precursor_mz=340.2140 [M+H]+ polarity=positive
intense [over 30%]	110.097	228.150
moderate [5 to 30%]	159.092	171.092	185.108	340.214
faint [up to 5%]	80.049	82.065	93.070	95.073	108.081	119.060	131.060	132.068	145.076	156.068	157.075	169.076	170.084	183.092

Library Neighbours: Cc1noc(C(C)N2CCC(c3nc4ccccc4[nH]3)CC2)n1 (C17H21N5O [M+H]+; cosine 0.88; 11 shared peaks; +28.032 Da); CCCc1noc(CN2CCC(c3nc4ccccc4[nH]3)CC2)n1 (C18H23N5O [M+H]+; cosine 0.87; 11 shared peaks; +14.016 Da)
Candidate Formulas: C19H25N5O (+2.4 ppm), C15H30FNO6 (+3.0 ppm), C14H31FN3O3P (-5.8 ppm), C14H25F4N5 (+6.2 ppm), C13H30ClN5O3 (+8.9 ppm); 21 CHNOPSFCl formulas within 10 ppm
Formula: C19H25N5O
Fragments: 228.150 C14H18N3+, 185.108 C12H13N2+, 171.092 C11H11N2+, 159.092 C10H11N2+, 110.097 C7H12N+
Smiles: C1CC(c2nc3ccccc3[nH]2)CCN1C(C)c1nc(C(C)C)no1
Instrument: Bruker timsTOF Pro 2
Collision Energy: 20/40/60 eV combined
Ccs: 182.0
